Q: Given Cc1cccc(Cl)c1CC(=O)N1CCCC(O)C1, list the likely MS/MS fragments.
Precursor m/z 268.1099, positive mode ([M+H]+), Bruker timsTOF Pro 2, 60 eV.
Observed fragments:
{"msms": [[139.0316,1.000,"C8H8Cl+"],[103.0547,0.819,"C8H7+"],[77.0395,0.643,"C6H5+"],[104.0623,0.387,"C8H8+"],[84.0816,0.183,"C5H10N+"],[102.0473,0.085,"C8H6+"]]}
